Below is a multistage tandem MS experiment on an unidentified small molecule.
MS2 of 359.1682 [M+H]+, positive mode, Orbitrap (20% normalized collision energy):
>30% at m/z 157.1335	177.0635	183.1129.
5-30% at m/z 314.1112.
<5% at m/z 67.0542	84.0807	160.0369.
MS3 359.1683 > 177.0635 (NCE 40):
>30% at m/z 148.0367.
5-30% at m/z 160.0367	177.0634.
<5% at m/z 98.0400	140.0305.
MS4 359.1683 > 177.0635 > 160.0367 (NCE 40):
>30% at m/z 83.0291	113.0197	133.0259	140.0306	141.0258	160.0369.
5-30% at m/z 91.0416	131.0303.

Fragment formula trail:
C16H22F3N4O2+ -(C9H14N2O2)-> C7H8F3N2+ -(H3N)-> C7H5F3N+
formula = C16H21F3N4O2
smiles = CCNC(=O)C1(CNC(=O)NCc2cnccc2C(F)(F)F)CCC1
name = N-ethyl-1-{[({[4-(trifluoromethyl)pyridin-3-yl]methyl}carbamoyl)amino]methyl}cyclobutane-1-carboxamide
